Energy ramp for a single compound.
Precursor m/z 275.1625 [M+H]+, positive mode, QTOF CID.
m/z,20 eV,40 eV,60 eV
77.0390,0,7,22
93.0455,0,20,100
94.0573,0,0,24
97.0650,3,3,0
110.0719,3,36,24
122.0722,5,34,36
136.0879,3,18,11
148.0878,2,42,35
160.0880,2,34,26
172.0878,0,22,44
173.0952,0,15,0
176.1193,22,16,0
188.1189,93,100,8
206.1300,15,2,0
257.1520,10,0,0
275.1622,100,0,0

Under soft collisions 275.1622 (C13H19N6O+) leads; under hard collisions 93.0455 (C5H5N2+) leads.
Fragments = 257.1520 C13H17N6+, 206.1300 C11H16N3O+, 188.1189 C11H14N3+, 176.1193 C10H14N3+, 172.0878 C10H10N3+, 160.0880 C9H10N3+, 148.0878 C8H10N3+, 136.0879 C7H10N3+
Formula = C13H18N6O
Smiles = Cc1ccnc(N2CCCC(O)(Cn3ccnn3)C2)n1
Name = 1-(4-methylpyrimidin-2-yl)-3-[(1H-1,2,3-triazol-1-yl)methyl]piperidin-3-ol
